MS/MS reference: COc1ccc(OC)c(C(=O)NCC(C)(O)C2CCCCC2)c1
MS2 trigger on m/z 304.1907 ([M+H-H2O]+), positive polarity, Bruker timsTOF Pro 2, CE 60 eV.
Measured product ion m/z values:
strong (>30%): 165.0557 [C9H9O3+] 150.0325 122.0372 [C7H6O2+] 107.0500 [C7H7O+] 107.0137 92.0265 [C6H4O+] 77.0391 [C6H5+]
medium (5-30%): 81.0703 [C6H9+]
CCS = 176.5
